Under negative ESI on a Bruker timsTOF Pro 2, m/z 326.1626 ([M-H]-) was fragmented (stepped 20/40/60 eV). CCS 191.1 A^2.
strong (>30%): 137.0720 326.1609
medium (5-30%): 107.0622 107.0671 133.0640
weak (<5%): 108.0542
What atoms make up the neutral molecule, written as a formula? C17H21N5O2. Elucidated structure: O=C(Nc1ccc(N2CCCC2)cn1)c1c[nH]nc1C1CCOC1.
